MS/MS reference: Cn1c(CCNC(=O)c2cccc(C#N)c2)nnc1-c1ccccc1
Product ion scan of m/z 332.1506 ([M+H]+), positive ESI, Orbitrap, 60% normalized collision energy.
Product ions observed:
56.049 , 21 C3H6N+ / 68.049 , 220 / 104.049 , 75 C7H6N+ / 118.065 , 144 C8H8N+ / 130.029 , 46 C8H4NO+ / 131.060 , 25 C8H7N2+ / 172.087 , 27 C10H10N3+ / 186.103 , 1000 C11H12N3+
